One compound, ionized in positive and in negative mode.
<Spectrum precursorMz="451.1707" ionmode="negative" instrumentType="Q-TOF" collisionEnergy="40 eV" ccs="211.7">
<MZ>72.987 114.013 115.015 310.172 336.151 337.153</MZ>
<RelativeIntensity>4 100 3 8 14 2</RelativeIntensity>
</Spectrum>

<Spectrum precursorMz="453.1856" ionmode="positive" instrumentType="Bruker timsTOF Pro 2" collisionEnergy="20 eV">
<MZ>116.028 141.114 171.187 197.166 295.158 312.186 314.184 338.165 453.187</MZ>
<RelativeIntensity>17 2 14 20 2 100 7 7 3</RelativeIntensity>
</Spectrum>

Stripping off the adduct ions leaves 452.1780 from 451.1707 as [M-H]-; 452.1783 from 453.1856 as [M+H]+.
Q: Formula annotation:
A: C18H28N8O2S2
Q: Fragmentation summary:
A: from the [M-H]- precursor, 336.151 C15H22N5O2S-; 310.172 C14H24N5OS-; 114.013 C3H4N3S-
Q: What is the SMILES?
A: n1nc(NC(=O)NCC2(C)CC(NC(=O)Nc3nnc(C)s3)CC(C)(C)C2)sc1C
